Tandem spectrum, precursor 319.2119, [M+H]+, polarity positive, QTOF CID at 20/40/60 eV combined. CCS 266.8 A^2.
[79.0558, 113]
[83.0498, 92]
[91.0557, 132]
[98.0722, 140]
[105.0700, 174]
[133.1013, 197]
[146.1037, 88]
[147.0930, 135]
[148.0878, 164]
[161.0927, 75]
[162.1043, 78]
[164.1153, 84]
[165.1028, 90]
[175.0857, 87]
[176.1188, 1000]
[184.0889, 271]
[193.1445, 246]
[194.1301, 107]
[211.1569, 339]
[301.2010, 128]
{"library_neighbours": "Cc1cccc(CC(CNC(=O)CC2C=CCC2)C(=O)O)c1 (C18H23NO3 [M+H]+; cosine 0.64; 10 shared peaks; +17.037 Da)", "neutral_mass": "318.2056", "formula": "C17H26N4O2", "smiles": "CCc1nnc(C2CC(O)C(CNC(=O)C(C)=C3CCC3)C2)[nH]1"}
